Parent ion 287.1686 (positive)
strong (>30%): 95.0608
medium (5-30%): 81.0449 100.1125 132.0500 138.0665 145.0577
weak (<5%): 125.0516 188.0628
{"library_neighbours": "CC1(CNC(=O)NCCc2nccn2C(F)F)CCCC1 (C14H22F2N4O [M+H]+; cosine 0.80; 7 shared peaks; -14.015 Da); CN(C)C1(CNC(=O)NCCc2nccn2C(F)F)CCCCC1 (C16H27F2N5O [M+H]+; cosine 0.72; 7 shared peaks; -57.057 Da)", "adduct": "[M+H]+", "formula": "C13H20F2N4O", "smiles": "CC1CCN(C(=O)NCCc2nccn2C(F)F)CC1", "name": "N-{2-[1-(difluoromethyl)-1H-imidazol-2-yl]ethyl}-4-methylpiperidine-1-carboxamide", "instrument": "Bruker timsTOF Pro 2", "collision_energy": "60 eV", "ccs": "165.8"}
